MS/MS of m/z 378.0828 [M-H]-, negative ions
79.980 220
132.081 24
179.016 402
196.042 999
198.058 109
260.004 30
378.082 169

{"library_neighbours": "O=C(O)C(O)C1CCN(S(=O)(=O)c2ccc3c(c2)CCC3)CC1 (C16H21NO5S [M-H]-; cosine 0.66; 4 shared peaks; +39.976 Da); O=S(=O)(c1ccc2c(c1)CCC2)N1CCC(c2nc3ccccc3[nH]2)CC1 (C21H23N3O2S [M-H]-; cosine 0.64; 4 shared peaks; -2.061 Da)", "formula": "C18H21NO4S2", "fragments": "260.004 C9H10NO4S2-, 198.058 C9H12NO2S-, 196.042 C9H10NO2S-, 179.016 C9H7O2S-, 79.980 H2NO2S-", "groups": "sulfone, sulfonamide, benzene ring", "smiles": "Cc1ccc(CCS(=O)(=O)NC2CS(=O)(=O)Cc3ccccc32)cc1", "instrument": "Orbitrap ID-X", "collision_energy": "20% (normalized)"}
